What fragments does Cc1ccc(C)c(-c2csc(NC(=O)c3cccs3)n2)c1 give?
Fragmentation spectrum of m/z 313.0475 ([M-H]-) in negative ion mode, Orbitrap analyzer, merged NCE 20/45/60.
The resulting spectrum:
82.9957 83%
150.9968 21%
161.0427 23%
313.0475 100%
